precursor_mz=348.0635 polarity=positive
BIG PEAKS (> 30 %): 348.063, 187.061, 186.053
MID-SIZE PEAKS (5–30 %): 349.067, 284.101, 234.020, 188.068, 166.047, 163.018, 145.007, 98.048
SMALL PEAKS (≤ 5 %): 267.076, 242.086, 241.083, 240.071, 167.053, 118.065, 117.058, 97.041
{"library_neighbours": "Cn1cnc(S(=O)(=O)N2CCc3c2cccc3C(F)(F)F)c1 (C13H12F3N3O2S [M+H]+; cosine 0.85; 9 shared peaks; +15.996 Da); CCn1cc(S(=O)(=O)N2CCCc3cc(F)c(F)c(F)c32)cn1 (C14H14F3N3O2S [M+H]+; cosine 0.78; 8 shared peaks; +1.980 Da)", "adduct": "[M+H]+", "neutral_mass": "347.0551", "candidate_formulas": "C8H16ClFN5O5P (+0.2 ppm), C13H12F3N3O3S (+3.1 ppm), C12H14ClF4NO4 (+4.3 ppm), C18H9N3O5 (+5.8 ppm); 107 CHNOPSFCl formulas within 10 ppm", "formula": "C13H12F3N3O3S", "smiles": "Cc1onc(N)c1S(=O)(=O)N1CCc2c1cccc2C(F)(F)F", "instrument": "Bruker timsTOF Pro 2", "collision_energy": "20/40/60 eV combined", "ccs": "169.5"}
